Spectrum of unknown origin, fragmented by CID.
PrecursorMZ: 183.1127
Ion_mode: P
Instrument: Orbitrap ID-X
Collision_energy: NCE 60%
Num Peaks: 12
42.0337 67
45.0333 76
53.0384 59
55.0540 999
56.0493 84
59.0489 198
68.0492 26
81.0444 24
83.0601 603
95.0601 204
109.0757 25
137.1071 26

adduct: [M+H]+
formula: C9H14N2O2
smiles: Cc1cnn(C(C(=O)O)C(C)C)c1
